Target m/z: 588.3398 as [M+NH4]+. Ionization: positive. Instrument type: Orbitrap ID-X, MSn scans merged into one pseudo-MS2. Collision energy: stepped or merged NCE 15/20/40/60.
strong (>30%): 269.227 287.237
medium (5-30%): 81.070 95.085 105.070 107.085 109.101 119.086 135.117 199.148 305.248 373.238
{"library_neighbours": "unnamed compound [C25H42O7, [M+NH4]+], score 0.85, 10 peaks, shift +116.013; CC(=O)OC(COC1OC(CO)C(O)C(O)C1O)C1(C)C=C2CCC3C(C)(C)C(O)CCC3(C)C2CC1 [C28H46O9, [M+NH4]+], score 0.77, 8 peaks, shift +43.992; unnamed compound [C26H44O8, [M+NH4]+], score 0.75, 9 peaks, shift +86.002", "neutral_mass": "570.3040", "candidate_formulas": "C31H46N4O2S2 (-0.4 ppm), C26H47ClN8S2 (+1.1 ppm), C29H46O11 (+3.4 ppm); 153 CHNOPSFCl formulas within 5 ppm", "formula": "C29H46O11", "precursor_ion": "C29H50NO11+", "fragments": "305.248 C20H33O2+, 287.237 C20H31O+, 269.227 C20H29+", "class": "Prenol lipids / Terpene glycosides", "groups": "carboxylic acid; ester; alcohol; glycoside", "smiles": "C(CC(C)=CCOC(=O)CC(=O)O)C1C(=C)C(OC2OC(CO)C(O)C(O)C2O)CC2C(C)(C)C(O)CCC12C"}
